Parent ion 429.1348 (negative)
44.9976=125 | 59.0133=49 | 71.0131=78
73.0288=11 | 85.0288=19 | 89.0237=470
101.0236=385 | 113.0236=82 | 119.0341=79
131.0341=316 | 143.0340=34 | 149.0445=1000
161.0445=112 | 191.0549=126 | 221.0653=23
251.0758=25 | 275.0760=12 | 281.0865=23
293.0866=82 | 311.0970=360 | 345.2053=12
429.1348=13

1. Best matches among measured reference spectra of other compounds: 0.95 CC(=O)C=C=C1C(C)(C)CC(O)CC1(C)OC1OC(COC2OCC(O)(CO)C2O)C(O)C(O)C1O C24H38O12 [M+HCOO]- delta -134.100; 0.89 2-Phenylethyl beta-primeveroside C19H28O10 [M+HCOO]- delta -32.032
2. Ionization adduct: [M+HCOO]-
3. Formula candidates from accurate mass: C13H24N2O11 (-3.7 ppm), C12H22ClF5N4O2 (+3.8 ppm), C19H22F2O6 (-4.8 ppm); 64 CHNOPSFCl formulas within 5 ppm
4. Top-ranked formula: C13H24N2O11
5. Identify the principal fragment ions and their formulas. 149.0445 C5H9O5-; 101.0236 C4H5O3-; 89.0237 C3H5O3-
6. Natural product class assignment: Alkaloids / Pseudoalkaloids
7. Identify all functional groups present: alcohol, glycoside
8. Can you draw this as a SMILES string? C[N+]([O-])=NCOC1OC(COC2OCC(O)C(O)C2O)C(O)C(O)C1O
9. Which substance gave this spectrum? Macrozamin
10. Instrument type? Orbitrap ID-X
11. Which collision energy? NCE 20%
